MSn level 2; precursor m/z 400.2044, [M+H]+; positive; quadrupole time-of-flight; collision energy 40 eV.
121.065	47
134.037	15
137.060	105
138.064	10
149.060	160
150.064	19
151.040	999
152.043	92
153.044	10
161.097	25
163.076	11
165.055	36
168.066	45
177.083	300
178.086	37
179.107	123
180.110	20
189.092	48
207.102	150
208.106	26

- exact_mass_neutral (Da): 399.1958
- Which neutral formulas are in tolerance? C22H26FN3O3 (+3.3 ppm), C19H30ClF4NO (+4.8 ppm), C14H25F4N7O2 (-8.7 ppm); 78 CHNOPSFCl formulas within 10 ppm
- Provide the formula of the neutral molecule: C22H26FN3O3
- Top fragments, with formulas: 207.102 C12H15O3+; 177.083 C10H10FN2+; 151.040 C8H7O3+
- Structure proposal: c1(OCC(C)C)cc(OC)ccc1C(=O)NCCc1nc2cc(F)ccc2n1C
- Structure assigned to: N-[2-(5-fluoro-1-methyl-1H-1,3-benzodiazol-2-yl)ethyl]-4-methoxy-2-(2-methylpropoxy)benzamide
